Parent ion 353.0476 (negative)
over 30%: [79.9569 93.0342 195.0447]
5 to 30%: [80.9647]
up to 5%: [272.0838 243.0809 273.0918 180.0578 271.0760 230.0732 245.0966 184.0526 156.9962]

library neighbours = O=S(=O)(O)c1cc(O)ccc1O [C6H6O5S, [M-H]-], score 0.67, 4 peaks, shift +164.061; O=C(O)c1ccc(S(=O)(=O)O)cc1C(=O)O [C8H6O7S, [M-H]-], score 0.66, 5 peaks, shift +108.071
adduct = [M-H]-
candidate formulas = C12H17ClF2N4S2 (-0.7 ppm), C12H8F6N4O2 (-0.8 ppm), C7H18Cl2FN6O3P (+2.7 ppm), C10H18Cl2F2N2O5 (-3.4 ppm), C19H14O5S (-3.7 ppm); 78 CHNOPSFCl formulas within 5 ppm
formula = C19H14O5S
precursor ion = C19H13O5S-
diagnostic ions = 79.9569 = SO3 radical anion
smiles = O=C1C=CC(=C(c2ccc(O)cc2)c2ccccc2S(=O)(=O)O)C=C1
instrument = Orbitrap ID-X
collision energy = 60% (normalized)
